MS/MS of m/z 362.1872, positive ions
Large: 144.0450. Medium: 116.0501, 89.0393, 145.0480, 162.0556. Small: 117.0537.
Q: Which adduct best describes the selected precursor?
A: [M+H]+
Q: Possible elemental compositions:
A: C17H26F3N3S (-0.1 ppm), C22H23N3O2 (+2.5 ppm), C19H27ClF3N (+4.2 ppm), C15H28N3O5P (+9.0 ppm); 57 CHNOPSFCl formulas within 10 ppm
Q: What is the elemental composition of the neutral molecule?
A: C22H23N3O2
Q: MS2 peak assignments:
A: 144.0450 C9H6NO+; 116.0501 C8H6N+; 89.0393 C7H5+
Q: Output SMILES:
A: Cc1ccccc1NC1CCN(C(=O)c2cc(=O)c3ccccc3[nH]2)CC1
Q: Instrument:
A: Bruker timsTOF Pro 2
Q: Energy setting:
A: 60 eV
Q: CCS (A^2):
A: 182.7
